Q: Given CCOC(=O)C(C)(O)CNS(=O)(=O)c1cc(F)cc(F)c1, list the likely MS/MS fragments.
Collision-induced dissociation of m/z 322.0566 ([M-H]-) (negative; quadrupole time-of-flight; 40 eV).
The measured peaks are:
strong, 30-100%: 113.021 [C6H3F2-], 176.983. medium, 5-30%: 93.016, 128.033, 191.994, 248.020 [C9H8F2NO3S-]. weak, 0-5%: 129.016.
